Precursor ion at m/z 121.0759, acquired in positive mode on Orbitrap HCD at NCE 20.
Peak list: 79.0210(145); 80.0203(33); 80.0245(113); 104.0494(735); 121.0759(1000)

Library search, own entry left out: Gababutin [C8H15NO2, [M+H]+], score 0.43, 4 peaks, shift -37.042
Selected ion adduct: [M+H]+
Assigned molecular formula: C7H8N2
Write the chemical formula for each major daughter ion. 104.0494 C7H6N+
Based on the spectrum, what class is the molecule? Benzenoids / Benzene and substituted derivatives
Canonical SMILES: N=C(N)c1ccccc1
Which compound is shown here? benzamidine
